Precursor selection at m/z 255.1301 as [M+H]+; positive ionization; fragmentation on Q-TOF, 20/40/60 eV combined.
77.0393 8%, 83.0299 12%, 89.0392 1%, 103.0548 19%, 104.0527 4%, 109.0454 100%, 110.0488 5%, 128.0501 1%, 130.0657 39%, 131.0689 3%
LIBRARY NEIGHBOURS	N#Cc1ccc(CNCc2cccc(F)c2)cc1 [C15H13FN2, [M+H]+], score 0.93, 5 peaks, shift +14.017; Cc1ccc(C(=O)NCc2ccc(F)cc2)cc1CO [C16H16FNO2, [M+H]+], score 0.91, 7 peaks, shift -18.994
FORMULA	C16H15FN2
FRAGMENTS	130.0657 C9H8N+, 109.0454 C7H6F+, 103.0548 C8H7+, 77.0393 C6H5+
SMILES	CC(NCc1ccc(F)cc1)c1ccc(C#N)cc1
